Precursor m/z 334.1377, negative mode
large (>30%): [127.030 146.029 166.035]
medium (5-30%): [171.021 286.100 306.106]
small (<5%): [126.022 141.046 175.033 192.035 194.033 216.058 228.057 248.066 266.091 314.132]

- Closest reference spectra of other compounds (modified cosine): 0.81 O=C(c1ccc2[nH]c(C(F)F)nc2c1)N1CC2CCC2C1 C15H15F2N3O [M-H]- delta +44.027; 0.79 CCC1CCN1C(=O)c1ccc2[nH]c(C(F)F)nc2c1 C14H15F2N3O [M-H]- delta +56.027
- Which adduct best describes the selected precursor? [M-H]-
- Possible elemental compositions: C10H19F2N9S (-0.7 ppm), C17H19F2N3O2 (+1.3 ppm), C14H26ClN3O2S (+4.6 ppm), C12H17F4N7 (-9.5 ppm); 45 CHNOPSFCl formulas within 10 ppm
- Formula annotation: C17H19F2N3O2
- Annotate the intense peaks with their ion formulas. 306.106 C15H14F2N3O2-, 286.100 C15H13FN3O2-, 166.035 C8H4F2N2-, 146.029 C8H3FN2-, 127.030 C8H3N2-
- Calculate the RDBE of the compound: 9
- Best-matching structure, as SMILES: O=C(c1ccc2[nH]c(C(F)F)nc2c1)N1CCOCC1C1CCC1
- Instrument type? Bruker timsTOF Pro 2
- Collision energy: 60 eV
- Collision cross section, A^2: 180.1
